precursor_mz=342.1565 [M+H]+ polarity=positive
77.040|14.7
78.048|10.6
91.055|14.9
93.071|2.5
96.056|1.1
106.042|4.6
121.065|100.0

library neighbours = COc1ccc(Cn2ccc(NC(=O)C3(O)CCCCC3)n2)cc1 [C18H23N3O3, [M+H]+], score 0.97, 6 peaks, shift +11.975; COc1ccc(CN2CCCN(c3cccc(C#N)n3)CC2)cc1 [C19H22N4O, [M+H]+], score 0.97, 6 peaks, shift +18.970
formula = C17H19N5O3
diagnostic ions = 121.065 = methoxybenzyl, 91.055 = benzyl/tropylium, 77.040 = phenyl
groups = methoxy; benzene ring; imidazole; pyrimidine
smiles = C=CCn1c(NCc2ccc(OC)cc2)nc2c1c(=O)[nH]c(=O)n2C
instrument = Bruker timsTOF Pro 2
collision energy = 60 eV
ccs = 179.3
